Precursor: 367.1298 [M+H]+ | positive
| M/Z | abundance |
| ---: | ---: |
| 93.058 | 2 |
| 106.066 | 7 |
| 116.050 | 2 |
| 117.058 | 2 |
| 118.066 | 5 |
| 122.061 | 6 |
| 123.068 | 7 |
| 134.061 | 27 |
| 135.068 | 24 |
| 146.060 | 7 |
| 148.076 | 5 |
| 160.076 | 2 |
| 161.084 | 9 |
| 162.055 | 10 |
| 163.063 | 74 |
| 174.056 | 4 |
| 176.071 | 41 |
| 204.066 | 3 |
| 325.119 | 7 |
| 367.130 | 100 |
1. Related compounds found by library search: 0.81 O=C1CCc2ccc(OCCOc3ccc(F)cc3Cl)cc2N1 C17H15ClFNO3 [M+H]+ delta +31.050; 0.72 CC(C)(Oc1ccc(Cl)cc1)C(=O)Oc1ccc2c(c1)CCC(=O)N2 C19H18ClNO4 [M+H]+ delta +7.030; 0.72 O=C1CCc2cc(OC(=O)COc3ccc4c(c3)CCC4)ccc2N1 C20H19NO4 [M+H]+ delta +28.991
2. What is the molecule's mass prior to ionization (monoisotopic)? 366.1216
3. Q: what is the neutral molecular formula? C20H18N2O5
4. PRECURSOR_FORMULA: C20H19N2O5+
5. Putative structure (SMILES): O=C1CCc2cc(OCC(=O)Oc3ccc4c(c3)CCC(=O)N4)ccc2N1
6. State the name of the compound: 2-oxo-1,2,3,4-tetrahydroquinolin-6-yl 2-[(2-oxo-1,2,3,4-tetrahydroquinolin-6-yl)oxy]acetate
7. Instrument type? Bruker timsTOF Pro 2
8. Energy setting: 20/40/60 eV combined
9. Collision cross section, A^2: 200.6
